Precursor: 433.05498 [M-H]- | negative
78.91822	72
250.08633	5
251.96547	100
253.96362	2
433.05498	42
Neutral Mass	434.0630
Formula	C23H19BrN2O2
Fragments	251.96547 C10H7BrNO2-, 250.08633 C16H12NO2-, 78.91822 Br-
Diagnostic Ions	78.91822 = bromide
Smiles	O=C1CC(C(=O)Nc2ccccc2Br)CN1c1ccc2c3c(cccc13)CC2
Instrument	Orbitrap ID-X
Collision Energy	NCE 20
